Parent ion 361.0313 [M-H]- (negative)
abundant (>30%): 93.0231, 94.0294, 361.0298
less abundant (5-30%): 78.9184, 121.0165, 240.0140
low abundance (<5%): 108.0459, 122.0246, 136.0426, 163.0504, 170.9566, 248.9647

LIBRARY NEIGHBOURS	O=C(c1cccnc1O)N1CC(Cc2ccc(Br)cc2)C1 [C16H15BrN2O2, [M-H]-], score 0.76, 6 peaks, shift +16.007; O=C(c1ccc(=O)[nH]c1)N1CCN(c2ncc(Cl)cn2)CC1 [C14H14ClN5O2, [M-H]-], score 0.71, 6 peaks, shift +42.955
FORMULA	C15H15BrN4O2
FRAGMENTS	240.0140 C9H11BrN3-, 122.0246 C6H4NO2-, 108.0459 C6H6NO-, 94.0294 C5H4NO-, 78.9184 Br-
RDBE	10
SMILES	O=C(c1ccc(O)nc1)N1CCN(c2ccc(Br)cn2)CC1
INSTRUMENT	Bruker timsTOF Pro 2
COLLISION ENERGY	40 eV
CCS	185.3
